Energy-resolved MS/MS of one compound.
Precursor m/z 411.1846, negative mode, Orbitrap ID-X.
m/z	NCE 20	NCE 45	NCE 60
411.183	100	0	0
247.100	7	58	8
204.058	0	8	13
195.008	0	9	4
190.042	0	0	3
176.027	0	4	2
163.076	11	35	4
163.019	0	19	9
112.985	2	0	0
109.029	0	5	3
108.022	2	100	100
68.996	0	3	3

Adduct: [M-H]-
Fragments: 247.100 C14H16ClN2-; 204.058 C12H11ClN-; 163.076 C10H11O2-
Formula: C24H29ClN2O2
Smiles: CC(C)(Cc1c[nH]c2ccc(Cl)cc12)NCCOc1ccccc1OCC1CC1
